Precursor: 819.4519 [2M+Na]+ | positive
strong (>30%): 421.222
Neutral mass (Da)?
398.2318
Candidate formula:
C22H30N4O3
Instrument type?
Bruker timsTOF Pro 2
Which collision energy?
40 eV
CCS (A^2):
286.0
